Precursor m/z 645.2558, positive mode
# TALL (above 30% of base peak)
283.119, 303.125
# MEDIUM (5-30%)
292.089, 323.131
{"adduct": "[2M+H]+", "formula": "C15H16F2N4O2", "fragments": "323.131 C15H17F2N4O2+, 303.125 C15H16FN4O2+, 283.119 C15H15N4O2+", "groups": "amide, benzene ring, pyrazole", "smiles": "CNC(=O)c1ccc(C)c(NC(=O)c2cn(C)nc2C(F)F)c1", "instrument": "Bruker timsTOF Pro 2", "collision_energy": "40 eV", "ccs": "235.8"}
